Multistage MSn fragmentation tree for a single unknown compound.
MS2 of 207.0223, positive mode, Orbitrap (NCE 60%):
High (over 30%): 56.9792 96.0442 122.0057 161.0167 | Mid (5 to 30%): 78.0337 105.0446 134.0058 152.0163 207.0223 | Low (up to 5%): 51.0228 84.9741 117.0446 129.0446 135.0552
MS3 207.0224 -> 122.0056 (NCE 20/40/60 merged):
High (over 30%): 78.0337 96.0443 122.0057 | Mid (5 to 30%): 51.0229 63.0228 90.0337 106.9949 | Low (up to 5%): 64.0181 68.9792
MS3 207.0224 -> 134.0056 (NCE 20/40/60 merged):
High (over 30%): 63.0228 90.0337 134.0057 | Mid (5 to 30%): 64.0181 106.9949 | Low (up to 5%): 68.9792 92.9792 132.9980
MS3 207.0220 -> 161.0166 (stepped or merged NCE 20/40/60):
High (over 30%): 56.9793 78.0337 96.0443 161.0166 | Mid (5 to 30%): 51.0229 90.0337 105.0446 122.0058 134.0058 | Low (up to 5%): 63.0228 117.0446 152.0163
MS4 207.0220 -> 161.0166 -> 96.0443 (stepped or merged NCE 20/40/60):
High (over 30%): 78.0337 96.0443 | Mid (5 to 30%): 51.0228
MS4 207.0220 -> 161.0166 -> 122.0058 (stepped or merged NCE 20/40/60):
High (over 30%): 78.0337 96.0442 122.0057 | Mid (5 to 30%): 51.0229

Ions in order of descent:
C9H7N2O2S+ -(CH2O2)-> C8H5N2S+ -(C2HN)-> C6H4NS+
Adduct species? [M+H]+. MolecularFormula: C9H6N2O2S. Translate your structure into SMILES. O=C(O)c1csc(-c2ccccn2)n1.
